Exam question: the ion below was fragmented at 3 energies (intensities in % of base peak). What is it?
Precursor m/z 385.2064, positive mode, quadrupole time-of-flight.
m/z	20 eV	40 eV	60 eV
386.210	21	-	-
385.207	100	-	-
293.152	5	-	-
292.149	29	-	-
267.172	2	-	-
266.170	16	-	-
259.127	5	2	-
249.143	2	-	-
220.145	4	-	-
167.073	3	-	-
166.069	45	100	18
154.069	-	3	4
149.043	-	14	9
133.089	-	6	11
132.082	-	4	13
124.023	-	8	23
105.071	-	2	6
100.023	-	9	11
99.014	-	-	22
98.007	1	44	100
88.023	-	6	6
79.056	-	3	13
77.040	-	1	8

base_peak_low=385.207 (C21H29N4OS+); base_peak_high=98.007 (C4H4NS+)
Question: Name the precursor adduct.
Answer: [M+H]+
Question: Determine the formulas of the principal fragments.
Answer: 292.149 C15H22N3OS+, 266.170 C14H24N3S+, 166.069 C9H12NS+, 149.043 C9H9S+, 124.023 C6H6NS+, 100.023 C4H6NS+, 99.014 C4H5NS+, 98.007 C4H4NS+
Question: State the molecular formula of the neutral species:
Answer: C21H28N4OS
Question: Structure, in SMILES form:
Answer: O=C(Nc1ccccc1)NC1CCN(Cc2cnc(C3CCCC3)s2)CC1
